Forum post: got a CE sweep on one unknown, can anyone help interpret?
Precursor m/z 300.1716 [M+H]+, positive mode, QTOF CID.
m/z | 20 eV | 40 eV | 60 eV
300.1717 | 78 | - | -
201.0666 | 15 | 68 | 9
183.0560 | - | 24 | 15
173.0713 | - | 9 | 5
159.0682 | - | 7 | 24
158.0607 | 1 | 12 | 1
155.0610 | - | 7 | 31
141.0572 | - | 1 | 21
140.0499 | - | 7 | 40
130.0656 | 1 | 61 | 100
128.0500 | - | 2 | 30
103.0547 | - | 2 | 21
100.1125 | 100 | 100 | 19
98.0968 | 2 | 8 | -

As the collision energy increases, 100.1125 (C6H14N+) gives way to 130.0656 (C9H8N+) as the dominant ion.
Question: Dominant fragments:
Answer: 201.0666 C11H9N2O2+; 183.0560 C11H7N2O+; 159.0682 C10H9NO+; 158.0607 C10H8NO+; 155.0610 C10H7N2+; 141.0572 C10H7N+; 140.0499 C10H6N+; 130.0656 C9H8N+
Question: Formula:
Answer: C17H21N3O2
Question: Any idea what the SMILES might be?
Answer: C=C(C)CN(CC)C(=O)NCc1cc(=O)[nH]c2ccccc12
Question: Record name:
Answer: 3-ethyl-3-(2-methylprop-2-en-1-yl)-1-[(2-oxo-1,2-dihydroquinolin-4-yl)methyl]urea
